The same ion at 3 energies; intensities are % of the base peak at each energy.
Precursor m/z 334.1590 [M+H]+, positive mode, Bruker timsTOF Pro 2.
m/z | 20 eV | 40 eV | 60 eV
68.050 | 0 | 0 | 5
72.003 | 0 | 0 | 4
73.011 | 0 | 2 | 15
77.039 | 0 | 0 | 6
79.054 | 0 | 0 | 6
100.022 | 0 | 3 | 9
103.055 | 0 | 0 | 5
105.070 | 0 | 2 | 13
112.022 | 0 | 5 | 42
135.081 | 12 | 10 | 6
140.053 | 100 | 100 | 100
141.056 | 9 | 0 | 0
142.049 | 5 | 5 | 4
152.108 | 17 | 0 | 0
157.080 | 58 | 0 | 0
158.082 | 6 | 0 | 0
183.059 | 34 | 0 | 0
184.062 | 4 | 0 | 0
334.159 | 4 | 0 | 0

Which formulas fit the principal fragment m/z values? 183.059 C8H11N2OS+, 157.080 C7H13N2S+, 152.108 C9H14NO+, 140.053 C7H10NS+, 135.081 C9H11O+, 112.022 C5H6NS+, 105.070 C8H9+
Give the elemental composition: C17H23N3O2S
Report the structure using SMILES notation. CCC(NC(=O)NCCc1ccccc1OC)c1nc(C)cs1
